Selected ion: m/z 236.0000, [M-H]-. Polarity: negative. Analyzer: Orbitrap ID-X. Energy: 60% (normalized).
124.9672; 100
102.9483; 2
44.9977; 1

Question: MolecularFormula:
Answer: C8H6F3NO2S
Question: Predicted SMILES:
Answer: O=C(O)c1sc(C2CC2)nc1C(F)(F)F
